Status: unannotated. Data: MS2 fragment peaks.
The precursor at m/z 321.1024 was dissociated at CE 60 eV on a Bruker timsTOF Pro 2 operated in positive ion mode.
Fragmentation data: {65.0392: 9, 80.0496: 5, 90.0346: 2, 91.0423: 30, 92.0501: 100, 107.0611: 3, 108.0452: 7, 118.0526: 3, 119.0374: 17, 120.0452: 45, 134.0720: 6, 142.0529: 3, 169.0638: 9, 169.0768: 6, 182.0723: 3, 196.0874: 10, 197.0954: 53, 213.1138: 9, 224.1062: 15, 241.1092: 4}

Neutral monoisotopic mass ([M+H]+): 321.1024 - 1.0073 = 320.0951 Da
72 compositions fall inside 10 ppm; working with C14H16N4O3S (+2.5 ppm; RDBE 9).
Main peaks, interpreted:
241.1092 C13H13N4O+, loss of CH4O2S
213.1138 C12H13N4+, loss of C2H4O3S
196.0874 C12H10N3+, loss of C2H7NO3S
134.0720 C7H8N3+, loss of C7H9NO3S
120.0452 C7H6NO+, loss of C7H11N3O2S
92.0501 C6H6N+, loss of C8H11N3O3S
91.0423 C6H5N+, loss of C8H12N3O3S
Possible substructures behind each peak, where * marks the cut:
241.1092 *Nc1cccc(C(=O)Nc2cc3n(n2)CCC3)c1
92.0501 *Nc1cccc(*)c1
91.0423 *Nc1cccc(*)c1
Identity: 3-methanesulfonamido-N-{4H,5H,6H-pyrrolo[1,2-b]pyrazol-2-yl}benzamide, C14H16N4O3S, structure c1cc(NS(C)(=O)=O)cc(C(=O)Nc2cc3n(n2)CCC3)c1.
